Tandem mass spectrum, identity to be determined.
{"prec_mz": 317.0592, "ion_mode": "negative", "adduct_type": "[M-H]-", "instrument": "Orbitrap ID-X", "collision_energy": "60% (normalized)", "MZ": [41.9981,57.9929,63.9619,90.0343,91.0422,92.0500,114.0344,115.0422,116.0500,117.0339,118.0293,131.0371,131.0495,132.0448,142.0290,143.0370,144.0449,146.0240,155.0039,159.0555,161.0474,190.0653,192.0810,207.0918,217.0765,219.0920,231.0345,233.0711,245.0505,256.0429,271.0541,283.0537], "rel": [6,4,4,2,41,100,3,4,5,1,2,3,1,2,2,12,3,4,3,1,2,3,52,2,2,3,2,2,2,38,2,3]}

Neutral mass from [M-H]-: 317.0592 + 1.0073 = 318.0665 Da.
At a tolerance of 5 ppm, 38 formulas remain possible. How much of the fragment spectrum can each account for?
C8H9ClF2N10 -1.1 ppm, 71%
C15H14N2O4S -3.0 ppm, 99%
C13H8F2N6O2 -3.8 ppm, 78%
C7H16ClFN6O3S -3.9 ppm, 79%
C15H11FN2O5 +4.0 ppm, 82%
The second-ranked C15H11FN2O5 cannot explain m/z 63.9619, whereas C15H14N2O4S assigns it as O2S-.
We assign C15H14N2O4S, which fits the MS/MS peaks best (-3.0 ppm; RDBE = 10).
MS2 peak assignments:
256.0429 C14H10NO2S-, loss of CH3NO2
116.0500 C8H6N-, loss of C7H7NO4S
92.0500 C6H6N-, loss of C9H7NO4S
91.0422 C6H5N-, loss of C9H8NO4S
41.9981 CNO-, loss of C14H13NO3S; cyanate
Rough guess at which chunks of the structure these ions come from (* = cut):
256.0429 *C=Cc1cccc(S(=O)(=O)Nc2ccccc2)c1
92.0500 *Nc1ccccc1
91.0422 *Nc1ccccc1
Class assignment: Phenylpropanoids and polyketides / Cinnamic acids and derivatives
Identified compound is Belinostat; C15H14N2O4S; O=C(C=Cc1cccc(S(=O)(=O)Nc2ccccc2)c1)NO
